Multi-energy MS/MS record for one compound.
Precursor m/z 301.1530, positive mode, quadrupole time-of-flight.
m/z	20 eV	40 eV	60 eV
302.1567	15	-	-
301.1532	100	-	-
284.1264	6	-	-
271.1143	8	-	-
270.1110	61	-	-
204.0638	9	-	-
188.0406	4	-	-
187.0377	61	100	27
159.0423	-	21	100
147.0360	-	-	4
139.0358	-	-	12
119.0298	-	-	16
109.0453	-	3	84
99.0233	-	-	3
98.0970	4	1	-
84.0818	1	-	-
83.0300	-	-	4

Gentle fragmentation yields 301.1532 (C15H20F3N2O+) as the main ion, while stronger fragmentation makes 159.0423 (C8H6F3+) the main ion.
Precursor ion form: [M+H]+
Note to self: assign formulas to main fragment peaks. 270.1110 C14H15F3NO+, 187.0377 C9H6F3O+, 159.0423 C8H6F3+, 139.0358 C8H5F2+
Which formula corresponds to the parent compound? C15H19F3N2O
Deduced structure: Cc1ccc(C(=O)N(C)C2(CN)CCC2)cc1C(F)(F)F
